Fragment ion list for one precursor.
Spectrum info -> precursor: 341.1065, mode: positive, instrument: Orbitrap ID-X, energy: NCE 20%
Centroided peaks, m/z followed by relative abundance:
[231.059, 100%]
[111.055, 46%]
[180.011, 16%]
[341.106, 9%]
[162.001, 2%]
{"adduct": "[M+H]+", "formula": "C17H16N4O2S", "name": "2-{3-[(2-methylpyrimidin-4-yl)oxy]pyrrolidine-1-carbonyl}-1,3-benzothiazole", "smiles": "Cc1nccc(OC2CCN(C(=O)c3nc4ccccc4s3)C2)n1"}
